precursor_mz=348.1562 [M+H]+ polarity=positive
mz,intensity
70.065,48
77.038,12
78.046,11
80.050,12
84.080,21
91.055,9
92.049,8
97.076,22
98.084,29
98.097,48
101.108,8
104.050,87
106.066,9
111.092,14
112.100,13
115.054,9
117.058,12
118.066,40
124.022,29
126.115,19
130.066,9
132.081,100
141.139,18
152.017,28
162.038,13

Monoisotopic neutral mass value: 347.1479
Formula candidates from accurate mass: C13H17F4N7 (+2.2 ppm), C15H23F2N3O2S (+2.9 ppm), C15H18FN7O2 (-4.8 ppm), C9H26ClN7O3S (-4.9 ppm), C16H22N5O2P (-6.3 ppm); 60 CHNOPSFCl formulas within 10 ppm
What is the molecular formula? C15H23F2N3O2S
Fragment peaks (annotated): 132.081 C9H10N+, 104.050 C7H6N+, 70.065 C4H8N+
Identified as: 2-difluoromethanesulfonyl-N-[2-(4-methylpiperazin-1-yl)propyl]aniline
Q: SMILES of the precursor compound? O=S(=O)(c1ccccc1NCC(C)N1CCN(C)CC1)C(F)F
Instrument: Bruker timsTOF Pro 2
Energy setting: 60 eV
CCS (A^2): 170.4
